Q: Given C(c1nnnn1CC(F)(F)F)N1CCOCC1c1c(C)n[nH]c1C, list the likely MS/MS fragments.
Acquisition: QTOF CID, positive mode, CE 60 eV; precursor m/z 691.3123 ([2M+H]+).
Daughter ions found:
strong (>30%): 109.076 [C6H9N2+]
medium (5-30%): 98.061 [C5H8NO+] 123.092 137.033 146.071 [C8H8N3+]
Ion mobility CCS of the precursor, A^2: 243.1
